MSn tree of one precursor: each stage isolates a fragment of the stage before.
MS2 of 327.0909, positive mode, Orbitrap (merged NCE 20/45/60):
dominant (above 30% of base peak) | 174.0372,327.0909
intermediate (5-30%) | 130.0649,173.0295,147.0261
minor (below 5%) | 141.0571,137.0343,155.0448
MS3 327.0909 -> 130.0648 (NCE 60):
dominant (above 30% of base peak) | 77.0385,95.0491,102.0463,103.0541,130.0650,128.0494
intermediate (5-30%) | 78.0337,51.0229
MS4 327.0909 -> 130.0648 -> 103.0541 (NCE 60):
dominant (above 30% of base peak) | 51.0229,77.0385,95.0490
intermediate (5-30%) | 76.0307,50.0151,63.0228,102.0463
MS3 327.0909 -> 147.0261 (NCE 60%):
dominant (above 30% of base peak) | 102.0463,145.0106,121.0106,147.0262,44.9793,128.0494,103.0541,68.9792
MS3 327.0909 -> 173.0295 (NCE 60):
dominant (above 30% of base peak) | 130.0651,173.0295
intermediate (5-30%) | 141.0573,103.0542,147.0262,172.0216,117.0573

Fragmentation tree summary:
C16H15N4O2S+ -(C6H8N3O2)-> C10H7NS+
What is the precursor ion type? [M+H]+. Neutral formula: C16H14N4O2S. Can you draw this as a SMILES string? Cn1nc(C(=O)NCc2cccnc2-c2cccs2)ccc1=O.
